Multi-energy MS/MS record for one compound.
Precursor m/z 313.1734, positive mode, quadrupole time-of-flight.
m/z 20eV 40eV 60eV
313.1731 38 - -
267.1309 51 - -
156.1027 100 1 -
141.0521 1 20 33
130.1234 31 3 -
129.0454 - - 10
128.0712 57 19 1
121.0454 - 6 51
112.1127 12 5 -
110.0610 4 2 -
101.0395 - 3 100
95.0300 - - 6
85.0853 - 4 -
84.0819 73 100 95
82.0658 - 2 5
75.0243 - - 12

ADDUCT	[M+H]+
FORMULA	C16H22F2N2O2
NAME	N-[2-(2,4-difluorophenyl)ethyl]-4-ethoxypiperidine-1-carboxamide
SMILES	C(CNC(=O)N1CCC(OCC)CC1)c1ccc(F)cc1F
